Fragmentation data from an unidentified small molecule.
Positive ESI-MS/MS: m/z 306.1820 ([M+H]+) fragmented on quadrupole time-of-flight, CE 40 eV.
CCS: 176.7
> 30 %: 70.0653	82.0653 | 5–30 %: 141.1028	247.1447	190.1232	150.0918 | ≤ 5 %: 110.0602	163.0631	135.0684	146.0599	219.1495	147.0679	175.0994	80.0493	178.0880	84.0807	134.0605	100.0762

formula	C16H23N3O3
smiles	CNC(=O)C1CCCN1CC(=O)Nc1cc(C)ccc1OC
